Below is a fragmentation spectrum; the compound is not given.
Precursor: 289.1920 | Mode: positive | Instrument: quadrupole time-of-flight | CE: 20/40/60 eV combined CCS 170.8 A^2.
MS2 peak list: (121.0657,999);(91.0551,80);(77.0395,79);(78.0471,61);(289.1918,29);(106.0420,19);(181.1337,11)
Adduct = [M+H]+
Precursor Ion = C17H25N2O2+
Fragments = 121.0657 C8H9O+; 91.0551 C7H7+; 78.0471 C6H6+; 77.0395 C6H5+
Formula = C17H24N2O2
Rdbe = 7
Smiles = COc1ccc(CN(C)C(=O)NCC2CC=CCC2)cc1
